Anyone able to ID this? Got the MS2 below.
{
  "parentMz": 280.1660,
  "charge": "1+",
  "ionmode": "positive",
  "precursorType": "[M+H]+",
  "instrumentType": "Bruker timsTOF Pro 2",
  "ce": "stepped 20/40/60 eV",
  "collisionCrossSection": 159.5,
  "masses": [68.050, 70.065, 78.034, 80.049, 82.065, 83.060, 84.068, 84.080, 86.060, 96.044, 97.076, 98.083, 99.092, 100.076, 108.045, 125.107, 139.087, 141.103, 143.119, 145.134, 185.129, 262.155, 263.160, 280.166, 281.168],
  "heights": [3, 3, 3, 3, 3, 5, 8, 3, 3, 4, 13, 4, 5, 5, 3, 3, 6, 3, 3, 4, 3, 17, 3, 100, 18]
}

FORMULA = C14H21N3O3
SMILES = CC(O)CN1CCN(C(=O)COc2cccnc2)CC1
NAME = 1-[4-(2-hydroxypropyl)piperazin-1-yl]-2-(pyridin-3-yloxy)ethan-1-one
